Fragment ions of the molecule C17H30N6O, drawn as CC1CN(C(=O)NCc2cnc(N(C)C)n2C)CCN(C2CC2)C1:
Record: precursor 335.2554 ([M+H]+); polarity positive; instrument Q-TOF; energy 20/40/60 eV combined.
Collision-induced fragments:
> 30 %: 138.103, 181.109. 5–30 %: 95.061, 96.069, 124.087, 126.103, 155.155, 166.086, 335.256. ≤ 5 %: 94.053.
